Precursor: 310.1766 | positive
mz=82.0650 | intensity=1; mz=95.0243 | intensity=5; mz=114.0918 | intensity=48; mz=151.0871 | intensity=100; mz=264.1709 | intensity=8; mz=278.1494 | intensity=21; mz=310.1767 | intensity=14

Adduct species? [M+H]+. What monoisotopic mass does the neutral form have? 309.1689. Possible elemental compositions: C15H23N3O4 (+1.5 ppm), C8H20F5N7 (-2.3 ppm), C13H28NO5P (-3.8 ppm), C15H23F4NO (-7.3 ppm); 20 CHNOPSFCl formulas within 10 ppm. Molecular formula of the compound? C15H23N3O4. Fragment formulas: 278.1494 C14H20N3O3+; 151.0871 C8H11N2O+; 114.0918 C6H12NO+. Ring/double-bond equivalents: 6. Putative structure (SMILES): COCC1(C(=O)O)CCCN1C(=O)c1cnn(CC(C)C)c1. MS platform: Bruker timsTOF Pro 2. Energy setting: 20 eV. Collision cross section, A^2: 173.0.
